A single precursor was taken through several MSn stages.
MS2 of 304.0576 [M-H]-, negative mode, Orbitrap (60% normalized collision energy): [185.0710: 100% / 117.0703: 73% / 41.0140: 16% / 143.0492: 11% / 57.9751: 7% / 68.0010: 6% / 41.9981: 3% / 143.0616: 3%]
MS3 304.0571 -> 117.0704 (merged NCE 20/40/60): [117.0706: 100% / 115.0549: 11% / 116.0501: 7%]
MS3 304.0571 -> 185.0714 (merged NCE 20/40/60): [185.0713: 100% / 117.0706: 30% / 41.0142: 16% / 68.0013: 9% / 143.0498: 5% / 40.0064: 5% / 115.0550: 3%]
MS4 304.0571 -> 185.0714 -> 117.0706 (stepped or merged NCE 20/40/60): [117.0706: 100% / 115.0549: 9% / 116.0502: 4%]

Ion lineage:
C14H14N3OS2- -(C5H5N3OS2)-> C9H9-
Question: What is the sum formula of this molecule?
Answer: C14H15N3OS2
Question: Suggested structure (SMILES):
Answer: n1nc(SCC)sc1NC(=O)C1CC1c1ccccc1
